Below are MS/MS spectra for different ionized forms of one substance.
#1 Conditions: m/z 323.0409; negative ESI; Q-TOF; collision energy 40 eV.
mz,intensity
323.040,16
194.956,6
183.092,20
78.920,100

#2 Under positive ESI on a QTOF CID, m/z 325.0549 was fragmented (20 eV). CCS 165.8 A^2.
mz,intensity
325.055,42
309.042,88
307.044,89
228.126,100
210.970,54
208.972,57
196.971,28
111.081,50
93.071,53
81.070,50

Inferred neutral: 324.0482 from 323.0409 as [M-H]-, 324.0476 from 325.0549 as [M+H]+
Elemental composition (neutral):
C14H17BrN2O2
Label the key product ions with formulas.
from the [M+H]+ precursor, 307.044 C14H16BrN2O+, 228.126 C14H16N2O+, 208.972 C8H6BrN2+, 111.081 C7H11O+, 93.071 C7H9+
Annotated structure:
N#Cc1cc(Br)ccc1NCC1(CCO)CCOC1
